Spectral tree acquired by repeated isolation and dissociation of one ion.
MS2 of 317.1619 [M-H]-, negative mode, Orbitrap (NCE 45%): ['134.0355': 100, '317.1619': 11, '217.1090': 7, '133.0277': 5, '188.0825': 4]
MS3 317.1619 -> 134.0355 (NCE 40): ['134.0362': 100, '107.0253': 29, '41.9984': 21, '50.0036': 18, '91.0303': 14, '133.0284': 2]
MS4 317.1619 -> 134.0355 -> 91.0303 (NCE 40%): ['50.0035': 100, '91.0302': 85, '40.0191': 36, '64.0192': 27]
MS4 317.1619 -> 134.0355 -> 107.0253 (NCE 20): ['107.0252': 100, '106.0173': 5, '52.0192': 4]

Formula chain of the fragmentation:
C16H21N4O3- -(C10H17NO2)-> C6H4N3O- -(CHNO)-> C5H3N2-
C16H21N4O3- -(C10H17NO2)-> C6H4N3O- -(CHN)-> C5H3N2O-
Formula	C16H22N4O3
Smiles	CCCOCC(=O)N1CCC(n2c(=O)[nH]c3cccnc32)CC1
